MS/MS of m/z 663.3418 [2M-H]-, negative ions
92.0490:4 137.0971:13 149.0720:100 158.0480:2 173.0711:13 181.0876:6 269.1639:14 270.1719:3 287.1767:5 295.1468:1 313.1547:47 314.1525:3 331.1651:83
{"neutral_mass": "332.1736", "formula": "C18H24N2O4", "precursor_ion": "C36H47N4O8-", "fragments": "331.1651 C18H23N2O4-; 313.1547 C18H21N2O3-; 149.0720 C8H9N2O-", "name": "2-[1-({[2-(methylcarbamoyl)phenyl]carbamoyl}methyl)cyclohexyl]acetic acid", "smiles": "CNC(=O)c1ccccc1NC(=O)CC1(CC(=O)O)CCCCC1", "instrument": "Bruker timsTOF Pro 2", "collision_energy": "60 eV", "ccs": "254.7"}
